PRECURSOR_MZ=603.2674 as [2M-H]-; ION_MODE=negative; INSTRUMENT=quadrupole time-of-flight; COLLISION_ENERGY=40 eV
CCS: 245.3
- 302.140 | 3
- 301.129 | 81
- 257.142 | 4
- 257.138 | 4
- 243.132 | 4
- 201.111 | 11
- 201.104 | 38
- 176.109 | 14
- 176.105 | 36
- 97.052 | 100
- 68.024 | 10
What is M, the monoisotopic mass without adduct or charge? 302.1379
Which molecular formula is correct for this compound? C15H18N4O3
MS2 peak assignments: 301.129 C15H17N4O3-, 257.142 C14H17N4O-, 176.109 C11H14NO-, 97.052 C3H5N4-, 68.024 C2H2N3-
Can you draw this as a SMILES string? CC(C)(CC(=O)Nc1ncn(CC(=O)O)n1)c1ccccc1
